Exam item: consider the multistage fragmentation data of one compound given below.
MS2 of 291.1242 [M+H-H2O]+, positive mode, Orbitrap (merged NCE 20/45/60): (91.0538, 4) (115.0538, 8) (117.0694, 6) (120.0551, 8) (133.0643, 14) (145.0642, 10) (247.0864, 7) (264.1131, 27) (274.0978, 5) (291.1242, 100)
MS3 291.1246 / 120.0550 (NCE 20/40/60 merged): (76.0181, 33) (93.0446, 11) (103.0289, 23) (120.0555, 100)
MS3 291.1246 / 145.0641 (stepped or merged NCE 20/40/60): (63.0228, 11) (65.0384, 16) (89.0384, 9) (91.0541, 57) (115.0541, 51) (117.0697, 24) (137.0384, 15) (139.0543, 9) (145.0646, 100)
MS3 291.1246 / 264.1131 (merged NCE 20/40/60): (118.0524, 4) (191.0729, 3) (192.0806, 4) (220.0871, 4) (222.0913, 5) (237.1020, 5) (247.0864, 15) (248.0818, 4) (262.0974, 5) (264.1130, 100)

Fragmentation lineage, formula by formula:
C17H15N4O+, minus C7H6N4 gives C10H9O+
C17H15N4O+, minus CHN gives C16H14N3O+
Identify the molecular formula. C17H16N4O2. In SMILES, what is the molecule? OC(CNc1ncnc2ncccc12)c1ccc2c(c1)CCO2.
